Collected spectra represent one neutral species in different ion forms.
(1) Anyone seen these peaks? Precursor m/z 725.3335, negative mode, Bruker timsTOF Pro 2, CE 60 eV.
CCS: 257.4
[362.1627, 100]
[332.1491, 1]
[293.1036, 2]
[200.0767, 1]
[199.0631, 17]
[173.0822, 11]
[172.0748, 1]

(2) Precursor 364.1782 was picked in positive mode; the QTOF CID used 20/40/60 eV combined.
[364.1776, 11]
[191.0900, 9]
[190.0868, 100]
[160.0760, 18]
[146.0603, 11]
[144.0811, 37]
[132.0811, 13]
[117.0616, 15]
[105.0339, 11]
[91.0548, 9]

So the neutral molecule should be 363.1704 from 725.3335 as [2M-H]-; 363.1709 from 364.1782 as [M+H]+.
1. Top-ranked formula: C20H21N5O2
2. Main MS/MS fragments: from the [M+H]+ precursor, 190.0868 C11H12NO2+, 160.0760 C10H10NO+, 144.0811 C10H10N+, 132.0811 C9H10N+, 105.0339 C7H5O+
3. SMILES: Cc1nc(-c2cccc(NC(=O)c3ccccc3N3CCOCC3)c2)n[nH]1
